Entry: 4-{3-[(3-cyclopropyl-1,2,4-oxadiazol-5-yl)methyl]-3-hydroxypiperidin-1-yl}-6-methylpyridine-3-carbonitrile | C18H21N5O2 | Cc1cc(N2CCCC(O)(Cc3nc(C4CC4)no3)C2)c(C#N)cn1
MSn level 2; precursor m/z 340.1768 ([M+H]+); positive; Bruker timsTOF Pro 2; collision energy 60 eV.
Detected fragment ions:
- major, >30%: 146.0725 [C8H8N3+], 216.1142 [C12H14N3O+]
- moderate, 5-30%: 93.0578 [C6H7N+], 118.0535 [C7H6N2+], 119.0613 [C7H7N2+], 133.0751, 134.0725 [C7H8N3+], 160.0881 [C9H10N3+], 188.1196 [C11H14N3+]
- minor, <5%: 92.0499 [C6H6N+], 132.0693 [C8H8N2+], 144.0589, 145.0770 [C9H9N2+], 159.0800, 161.0967, 172.0890 [C10H10N3+], 174.1041 [C10H12N3+], 184.0880 [C11H10N3+], 197.0956, 212.1193 [C13H14N3+]
Collision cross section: 184.3
